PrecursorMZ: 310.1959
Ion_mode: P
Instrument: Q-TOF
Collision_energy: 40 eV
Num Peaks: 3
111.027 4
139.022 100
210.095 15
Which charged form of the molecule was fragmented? [M+H]+. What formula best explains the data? C16H27N3OS. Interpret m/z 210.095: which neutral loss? C5H12N2. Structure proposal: Cc1cc(C(=O)NCC(C)CN2CCN(C)CC2)c(C)s1.
